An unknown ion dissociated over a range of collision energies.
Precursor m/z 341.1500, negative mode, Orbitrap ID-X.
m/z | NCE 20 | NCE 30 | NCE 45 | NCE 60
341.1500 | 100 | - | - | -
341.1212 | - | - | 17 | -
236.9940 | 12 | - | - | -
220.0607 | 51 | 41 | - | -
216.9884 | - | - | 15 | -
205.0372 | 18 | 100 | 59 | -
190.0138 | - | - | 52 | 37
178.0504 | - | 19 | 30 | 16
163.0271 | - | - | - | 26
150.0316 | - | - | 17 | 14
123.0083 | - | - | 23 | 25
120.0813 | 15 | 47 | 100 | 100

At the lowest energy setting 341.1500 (C19H21N2O4-) is the base peak; at the highest, 120.0813 (C8H10N-) is.
{"adduct": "[M-H]-", "fragments": "220.0607 C11H10NO4-, 205.0372 C10H7NO4-, 178.0504 C9H8NO3-, 163.0271 C8H5NO3-, 150.0316 C8H6O3-, 120.0813 C8H10N-", "formula": "C19H22N2O4", "smiles": "COc1ccc(C(=O)NCC(=O)Nc2cc(C)cc(C)c2)cc1OC"}
